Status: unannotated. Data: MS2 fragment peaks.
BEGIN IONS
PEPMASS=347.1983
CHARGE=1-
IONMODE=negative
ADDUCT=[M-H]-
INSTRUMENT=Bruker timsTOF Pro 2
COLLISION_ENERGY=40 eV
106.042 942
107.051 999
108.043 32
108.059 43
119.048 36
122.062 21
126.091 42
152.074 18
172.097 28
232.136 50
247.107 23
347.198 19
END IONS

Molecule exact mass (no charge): 348.2049
Q: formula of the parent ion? C19H27N2O4-
Identify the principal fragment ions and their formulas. 232.136 C14H18NO2-, 107.051 C7H7O-, 106.042 C7H6O-
Determine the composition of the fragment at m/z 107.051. C7H7O-
For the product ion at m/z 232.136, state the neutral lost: C5H9NO2
What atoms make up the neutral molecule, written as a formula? C19H28N2O4
Count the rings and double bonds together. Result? 7
Functional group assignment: amide; phenol; alcohol; tertiary amine; benzene ring; morpholine
Candidate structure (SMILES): O=C(CN(Cc1cccc(O)c1)C1CCC(O)CC1)N1CCOCC1
